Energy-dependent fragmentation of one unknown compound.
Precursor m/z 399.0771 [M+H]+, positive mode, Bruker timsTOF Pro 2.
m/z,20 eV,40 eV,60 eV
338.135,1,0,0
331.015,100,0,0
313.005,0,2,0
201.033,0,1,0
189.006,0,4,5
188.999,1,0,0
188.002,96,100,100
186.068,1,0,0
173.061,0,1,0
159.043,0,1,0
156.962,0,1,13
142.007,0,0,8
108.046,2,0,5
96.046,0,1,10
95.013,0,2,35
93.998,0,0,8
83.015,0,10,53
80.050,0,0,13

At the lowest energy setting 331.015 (C12H12ClN2O5S+) is the base peak; at the highest, 188.002 (C6H6NO4S+) is.
Formula	C17H19ClN2O5S
Smiles	CNS(=O)(=O)c1cc(C(=O)Nc2cc(Cl)ccc2OCC2CCC2)co1
